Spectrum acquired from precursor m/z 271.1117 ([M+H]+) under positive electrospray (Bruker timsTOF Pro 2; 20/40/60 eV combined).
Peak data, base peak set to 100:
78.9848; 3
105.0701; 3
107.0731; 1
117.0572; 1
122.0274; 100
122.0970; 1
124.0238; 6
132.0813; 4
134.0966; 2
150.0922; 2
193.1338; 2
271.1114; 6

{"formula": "C12H18N2O3S", "groups": "amide, sulfonamide, benzene ring", "smiles": "Cc1cccc(C)c1NC(=O)CN(C)S(C)(=O)=O"}
